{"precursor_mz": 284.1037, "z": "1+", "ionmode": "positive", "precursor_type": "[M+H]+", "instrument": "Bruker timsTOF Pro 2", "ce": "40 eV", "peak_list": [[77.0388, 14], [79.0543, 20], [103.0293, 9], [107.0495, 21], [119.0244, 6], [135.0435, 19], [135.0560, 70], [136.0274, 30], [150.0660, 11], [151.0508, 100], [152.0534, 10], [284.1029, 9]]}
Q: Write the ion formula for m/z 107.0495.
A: C7H7O+
Q: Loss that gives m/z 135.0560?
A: C8H7NO2
Q: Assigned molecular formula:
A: C15H13N3O3
Q: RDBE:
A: 11
Q: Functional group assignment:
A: methoxy; pyridine; furan
Q: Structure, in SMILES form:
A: COc1ccc(-c2noc(C3CC3c3ccco3)n2)cn1
Q: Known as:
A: 5-{5-[2-(furan-2-yl)cyclopropyl]-1,2,4-oxadiazol-3-yl}-2-methoxypyridine
